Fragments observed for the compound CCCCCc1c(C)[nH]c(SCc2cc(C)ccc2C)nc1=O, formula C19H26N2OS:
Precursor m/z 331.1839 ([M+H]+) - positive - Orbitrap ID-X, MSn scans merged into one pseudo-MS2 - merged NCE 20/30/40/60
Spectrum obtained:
**large [above 30% of base peak]** 91.054 [C7H7+], 119.085 [C9H11+]
**medium [5-30%]** 65.039, 77.039 [C6H5+], 78.046, 79.054, 95.049, 103.054 [C8H7+], 104.062 [C8H8+], 117.070 [C9H9+], 213.106 [C10H17N2OS+], 331.183 [C19H27N2OS+]
**small [below 5%]** 51.023, 53.039 [C4H5+], 70.065, 93.070 [C7H9+], 98.060, 105.045 [C6H5N2+], 115.054
